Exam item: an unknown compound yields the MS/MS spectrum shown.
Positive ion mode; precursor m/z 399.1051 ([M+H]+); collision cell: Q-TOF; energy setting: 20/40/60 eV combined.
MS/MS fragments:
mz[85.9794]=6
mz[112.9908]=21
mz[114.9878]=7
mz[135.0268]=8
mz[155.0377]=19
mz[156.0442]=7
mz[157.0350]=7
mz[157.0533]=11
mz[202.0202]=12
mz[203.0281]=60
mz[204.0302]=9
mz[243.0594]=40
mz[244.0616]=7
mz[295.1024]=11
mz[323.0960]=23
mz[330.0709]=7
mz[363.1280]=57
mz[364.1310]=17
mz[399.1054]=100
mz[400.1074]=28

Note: [M+H]+ assumed; M = 399.1051 - 1.0073 = 398.0978 Da.
Taking C20H19ClN4OS from the 209 candidates at 10 ppm (+2.5 ppm error, RDBE 13).
Fragment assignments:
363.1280 C20H19N4OS+, loss of hydrogen chloride (ClH)
323.0960 C17H15N4OS+, loss of C3H5Cl
243.0594 C13H11N2OS+, loss of C7H9ClN2
203.0281 C10H7N2OS+, loss of C10H13ClN2
157.0533 C7H10ClN2+, loss of C13H10N2OS
155.0377 C7H8ClN2+, loss of C13H12N2OS
112.9908 C4H2ClN2+, loss of C16H18N2OS
Compound: C=CCN(C(=O)c1nc(C(C)C)ncc1Cl)c1nc(-c2ccccc2)cs1; Formula: C20H19ClN4OS
